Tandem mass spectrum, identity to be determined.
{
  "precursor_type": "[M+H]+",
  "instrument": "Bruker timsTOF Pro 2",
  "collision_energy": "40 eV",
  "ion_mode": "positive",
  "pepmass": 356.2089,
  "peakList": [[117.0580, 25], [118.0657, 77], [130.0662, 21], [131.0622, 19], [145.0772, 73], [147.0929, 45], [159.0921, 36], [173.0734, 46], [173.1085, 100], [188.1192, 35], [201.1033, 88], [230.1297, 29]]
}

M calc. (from [M+H]+): 356.2089 - 1.0073 = 355.2016 Da
Considering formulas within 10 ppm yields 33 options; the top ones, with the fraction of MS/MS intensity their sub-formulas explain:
C16H26FN5O3 -1.0 ppm, 80%
C19H25N5O2 +2.2 ppm, 100%
C14H26ClN9 +4.7 ppm, 95%
C14H23F2N9 -8.0 ppm, 92%
C17H24F3N5 +9.1 ppm, 92%
Most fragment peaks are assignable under C19H25N5O2, so it is kept (+2.2 ppm, RDBE 10).
Top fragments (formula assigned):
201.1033 C12H13N2O+, loss of C7H13N3O
173.1085 C11H13N2+, loss of C8H13N3O2
173.0734 C10H9N2O+, loss of C9H17N3O
159.0921 C10H11N2+, loss of C9H15N3O2
147.0929 C9H11N2+, loss of C10H15N3O2
145.0772 C9H9N2+, loss of C10H17N3O2
118.0657 C8H8N+, loss of C11H18N4O2
Which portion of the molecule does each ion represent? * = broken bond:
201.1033 *C1CC(=O)N(C2CC2)C1c1cccnc1
173.0734 *C(=O)N(C1CC1)C(*)c1cccnc1
147.0929 *C(c1cccnc1)N(*)C1CC1
145.0772 *C(c1cccnc1)N(*)C1CC1
With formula C19H25N5O2, the structure that explains the spectrum is CC(C)Cc1noc(CNC2CC(=O)N(C3CC3)C2c2cccnc2)n1.
